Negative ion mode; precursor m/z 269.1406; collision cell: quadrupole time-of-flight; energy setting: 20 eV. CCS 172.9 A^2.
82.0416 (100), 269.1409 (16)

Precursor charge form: [M-H]-
Elemental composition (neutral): C15H18N4O
How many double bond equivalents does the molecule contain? 9
Substructures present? amide, benzene ring
What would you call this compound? 3-cyclopropyl-N-[2-(3-methyl-4H-1,2,4-triazol-4-yl)ethyl]benzamide
Resolved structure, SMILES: Cc1nncn1CCNC(=O)c1cccc(C2CC2)c1
